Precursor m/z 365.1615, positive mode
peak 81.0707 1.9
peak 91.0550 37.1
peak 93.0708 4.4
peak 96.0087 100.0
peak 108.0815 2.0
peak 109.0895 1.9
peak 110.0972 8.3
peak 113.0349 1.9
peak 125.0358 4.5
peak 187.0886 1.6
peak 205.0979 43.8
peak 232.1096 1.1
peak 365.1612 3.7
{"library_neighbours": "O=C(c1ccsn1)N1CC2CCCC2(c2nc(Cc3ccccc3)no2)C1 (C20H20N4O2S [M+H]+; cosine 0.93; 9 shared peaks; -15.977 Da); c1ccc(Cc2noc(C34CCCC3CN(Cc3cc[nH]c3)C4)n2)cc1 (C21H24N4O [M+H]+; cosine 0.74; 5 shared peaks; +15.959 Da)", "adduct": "[M+H]+", "neutral_mass": "364.1535", "formula": "C20H20N4O3", "diagnostic_ions": "91.0550 = benzyl/tropylium", "smiles": "O=C(c1cocn1)N1CC2CCCC2(c2nc(Cc3ccccc3)no2)C1", "instrument": "Bruker timsTOF Pro 2", "collision_energy": "40 eV", "ccs": "177.8"}
